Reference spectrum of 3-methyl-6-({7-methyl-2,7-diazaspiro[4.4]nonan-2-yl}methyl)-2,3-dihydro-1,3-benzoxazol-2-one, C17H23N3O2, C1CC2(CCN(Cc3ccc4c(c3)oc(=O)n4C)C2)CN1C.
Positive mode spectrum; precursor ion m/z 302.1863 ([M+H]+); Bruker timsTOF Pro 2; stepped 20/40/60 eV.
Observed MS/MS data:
<pre>
peak(162.056, 100.0) C9H8NO2+
peak(302.187, 17.9) C17H24N3O2+
peak(118.066, 13.1) C8H8N+
peak(103.042, 12.1) C7H5N+
peak(77.039, 6.7) C6H5+
peak(91.055, 3.3) C7H7+
</pre>
Collision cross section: 178.3
